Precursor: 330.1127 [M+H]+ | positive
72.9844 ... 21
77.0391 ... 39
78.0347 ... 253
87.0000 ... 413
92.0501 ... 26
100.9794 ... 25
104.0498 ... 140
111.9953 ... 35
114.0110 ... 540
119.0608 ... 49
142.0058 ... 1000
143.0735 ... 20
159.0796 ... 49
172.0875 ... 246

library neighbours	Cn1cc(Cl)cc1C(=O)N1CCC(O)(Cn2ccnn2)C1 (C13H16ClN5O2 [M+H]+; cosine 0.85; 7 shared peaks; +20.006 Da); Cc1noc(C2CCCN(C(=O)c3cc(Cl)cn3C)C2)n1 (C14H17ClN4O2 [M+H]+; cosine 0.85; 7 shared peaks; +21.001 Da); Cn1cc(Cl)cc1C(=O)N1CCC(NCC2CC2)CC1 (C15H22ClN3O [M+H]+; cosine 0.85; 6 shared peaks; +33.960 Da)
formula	C16H16ClN5O
fragments	172.0875 C10H10N3+; 142.0058 C6H5ClNO+; 119.0608 C7H7N2+; 114.0110 C5H5ClN+; 78.0347 C5H4N+
smiles	Cn1cc(Cl)cc1C(=O)NCCc1nc(-c2ccccc2)n[nH]1
instrument	Bruker timsTOF Pro 2
collision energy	60 eV
ccs	178.4
